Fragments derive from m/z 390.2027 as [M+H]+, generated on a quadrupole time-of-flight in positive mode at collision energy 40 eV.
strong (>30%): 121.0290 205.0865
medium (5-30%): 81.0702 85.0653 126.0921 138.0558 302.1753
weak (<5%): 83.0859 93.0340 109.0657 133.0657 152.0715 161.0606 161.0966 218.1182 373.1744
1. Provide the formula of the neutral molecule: C20H27N3O5
2. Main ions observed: 205.0865 C12H13O3+, 121.0290 C7H5O2+, 81.0702 C6H9+
3. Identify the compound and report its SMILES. C1(C(=O)NC(N)=O)CCC(NC(=O)c2cccc(OCC3CCCO3)c2)CC1
